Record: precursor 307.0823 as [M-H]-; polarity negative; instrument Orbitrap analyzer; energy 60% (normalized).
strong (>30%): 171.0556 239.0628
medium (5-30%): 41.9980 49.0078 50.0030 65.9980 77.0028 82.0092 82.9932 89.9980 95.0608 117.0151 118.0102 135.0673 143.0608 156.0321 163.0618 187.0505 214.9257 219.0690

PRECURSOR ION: C11H11F4N4O2-
FORMULA: C11H12F4N4O2
RDBE: 6
GROUPS: amide, alcohol, pyrazole
SMILES: Cc1cc(C(=O)N2N=C(C(F)F)CC2(O)C(F)F)nn1C
